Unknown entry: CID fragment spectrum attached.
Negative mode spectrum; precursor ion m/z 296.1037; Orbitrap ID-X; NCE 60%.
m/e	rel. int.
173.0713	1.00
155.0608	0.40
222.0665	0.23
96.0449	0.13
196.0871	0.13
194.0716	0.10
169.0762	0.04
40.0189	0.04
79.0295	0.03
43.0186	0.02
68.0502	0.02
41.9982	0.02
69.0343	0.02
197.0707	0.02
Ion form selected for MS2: [M-H]-. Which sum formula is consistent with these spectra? C16H15N3O3. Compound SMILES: O=C(O)C1CCCN1C(=O)c1ccc(-c2cncnc2)cc1.
